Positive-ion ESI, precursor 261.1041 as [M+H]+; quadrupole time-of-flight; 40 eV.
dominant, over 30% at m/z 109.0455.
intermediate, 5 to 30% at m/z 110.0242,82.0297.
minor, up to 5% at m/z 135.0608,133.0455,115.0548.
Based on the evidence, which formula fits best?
C14H13FN2O2
Can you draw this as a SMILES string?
Cc1cc(C(=O)N2CC(c3ccccc3F)C2)on1
